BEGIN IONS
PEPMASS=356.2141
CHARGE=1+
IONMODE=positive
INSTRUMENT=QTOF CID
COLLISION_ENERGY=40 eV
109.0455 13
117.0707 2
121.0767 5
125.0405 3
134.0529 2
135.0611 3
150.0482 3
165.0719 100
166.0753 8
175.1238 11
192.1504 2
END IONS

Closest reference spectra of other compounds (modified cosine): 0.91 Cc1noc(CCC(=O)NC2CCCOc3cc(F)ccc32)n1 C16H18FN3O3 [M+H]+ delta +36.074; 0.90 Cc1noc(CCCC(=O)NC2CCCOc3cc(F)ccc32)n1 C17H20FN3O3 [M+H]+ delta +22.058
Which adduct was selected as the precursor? [M+H]+
Possible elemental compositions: C13H33N5O2S2 (-2.1 ppm), C21H26FN3O (+2.3 ppm), C16H26F5N3 (+6.0 ppm), C16H29N5O2S (+7.4 ppm); 32 CHNOPSFCl formulas within 10 ppm
Formula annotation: C21H26FN3O
Notable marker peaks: 109.0455 = fluorobenzyl
functional_groups: methoxy, secondary amine, tertiary amine, benzene ring, pyridine, piperidine, aryl fluoride
What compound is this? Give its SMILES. C1(NC2CCN(Cc3ccccn3)CC2)CCc2c1ccc(OC)c2F
